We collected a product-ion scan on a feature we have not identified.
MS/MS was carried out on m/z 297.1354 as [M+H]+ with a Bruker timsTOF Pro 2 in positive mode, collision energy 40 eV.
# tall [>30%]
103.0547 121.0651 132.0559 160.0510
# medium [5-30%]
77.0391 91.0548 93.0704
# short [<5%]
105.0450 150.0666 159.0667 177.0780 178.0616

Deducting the [M+H]+ adduct from the precursor gives 297.1354 - 1.0073 = 296.1281 Da.
10 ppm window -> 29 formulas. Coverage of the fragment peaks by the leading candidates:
C9H16N10S +0.4 ppm, 100%
C16H16N4O2 +2.7 ppm, 100%
C11H17ClN8 +5.6 ppm, 100%
Both C16H16N4O2 and C9H16N10S annotate the same product ions, yet the formula is C16H16N4O2 (+2.7 ppm, RDBE 11).
Sub-formulas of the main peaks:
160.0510 C8H6N3O+, loss of C8H11NO
132.0559 C7H6N3+, loss of C9H11NO2
121.0651 C8H9O+, loss of C8H8N4O
103.0547 C8H7+, loss of C8H10N4O2
93.0704 C7H9+, loss of C9H8N4O2
91.0548 C7H7+, loss of C9H10N4O2; benzyl/tropylium
77.0391 C6H5+, loss of C10H12N4O2; phenyl
Annotated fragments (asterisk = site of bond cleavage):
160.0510 *C(=O)c1ccnc2c1ncn2C
132.0559 *c1ccnc2c1ncn2C
121.0651 *C(C)c1cccc(O)c1
103.0547 *c1cccc(C(*)C)c1
So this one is N-[(1R)-1-(3-hydroxyphenyl)ethyl]-3-methyl-3H-imidazo[4,5-b]pyridine-7-carboxamide, C16H16N4O2, with SMILES CC(NC(=O)c1ccnc2c1ncn2C)c1cccc(O)c1.
Note: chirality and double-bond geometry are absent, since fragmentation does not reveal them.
